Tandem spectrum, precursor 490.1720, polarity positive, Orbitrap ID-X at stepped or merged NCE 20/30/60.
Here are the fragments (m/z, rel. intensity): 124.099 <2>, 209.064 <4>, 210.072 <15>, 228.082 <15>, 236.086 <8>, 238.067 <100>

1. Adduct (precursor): [M+H]+
2. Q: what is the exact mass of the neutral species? 489.1635
3. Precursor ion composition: C26H25FN5O2S+
4. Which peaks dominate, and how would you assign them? 238.067 C15H9FNO+, 236.086 C11H14N3OS+, 210.072 C14H9FN+
5. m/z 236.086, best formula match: C11H14N3OS+
6. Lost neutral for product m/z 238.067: C11H16N4OS
7. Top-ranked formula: C26H24FN5O2S
8. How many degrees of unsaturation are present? 17
9. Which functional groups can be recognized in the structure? amide; tertiary amine; benzene ring; indole; piperazine; thiazole; aryl fluoride
10. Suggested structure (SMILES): O=C(c1ccc2c(ccn2-c2ccc(F)cc2)c1)N1CC(N2CCN(C(=O)c3nccs3)CC2)C1
